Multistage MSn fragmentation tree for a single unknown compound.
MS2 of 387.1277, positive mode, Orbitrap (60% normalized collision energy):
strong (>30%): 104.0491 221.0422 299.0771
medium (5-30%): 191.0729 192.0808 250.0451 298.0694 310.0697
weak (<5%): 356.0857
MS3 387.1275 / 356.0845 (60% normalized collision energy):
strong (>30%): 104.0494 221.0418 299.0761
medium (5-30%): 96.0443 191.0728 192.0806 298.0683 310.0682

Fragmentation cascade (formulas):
C22H19N4OS+, minus CH5N gives C21H14N3OS+
1. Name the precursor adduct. [M+H]+
2. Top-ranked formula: C22H18N4OS
3. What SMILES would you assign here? CNC(=O)c1ccccc1Sc1ccc2c(C=Cc3ccccn3)n[nH]c2c1
4. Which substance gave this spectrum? Axitinib
